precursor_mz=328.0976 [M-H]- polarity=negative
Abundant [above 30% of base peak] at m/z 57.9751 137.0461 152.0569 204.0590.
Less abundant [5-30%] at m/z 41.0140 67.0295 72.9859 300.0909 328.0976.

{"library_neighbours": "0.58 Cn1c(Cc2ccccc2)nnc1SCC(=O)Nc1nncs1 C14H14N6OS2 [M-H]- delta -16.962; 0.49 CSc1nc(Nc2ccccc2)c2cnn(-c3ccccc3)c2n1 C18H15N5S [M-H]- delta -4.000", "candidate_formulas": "C21H15NO3 (-1.0 ppm), C14H15N7OS (-3.0 ppm), C18H16FNO4 (-4.4 ppm); 33 CHNOPSFCl formulas within 5 ppm", "formula": "C14H15N7OS", "fragments": "204.0590 C10H10N3S-", "smiles": "CC(C(=O)Nc1nnc(CCc2ccccc2)s1)n1cnnn1", "instrument": "Orbitrap ID-X", "collision_energy": "NCE 30"}
